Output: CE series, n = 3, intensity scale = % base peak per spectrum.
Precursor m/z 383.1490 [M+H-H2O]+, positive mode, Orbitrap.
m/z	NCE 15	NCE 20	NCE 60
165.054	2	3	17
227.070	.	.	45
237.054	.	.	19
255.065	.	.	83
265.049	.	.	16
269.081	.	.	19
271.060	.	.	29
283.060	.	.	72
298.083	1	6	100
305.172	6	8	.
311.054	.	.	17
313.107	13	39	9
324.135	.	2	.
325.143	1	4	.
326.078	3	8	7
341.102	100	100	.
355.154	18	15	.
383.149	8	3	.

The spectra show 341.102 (C19H17O6+) as the strongest signal at low energy, with 298.083 (C17H14O5+) taking its place at high energy.
- Composition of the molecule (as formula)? C22H24O7
- Which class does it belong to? Phenylpropanoids and polyketides / Tannins
- SMILES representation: COC1=C(OC)C(=O)C23C(=C1)CC(C)C2(C)C(O)c1cc2c(c(OC)c13)OCO2
- Annotated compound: Heteroclitin G
- Dominant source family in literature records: Schisandraceae
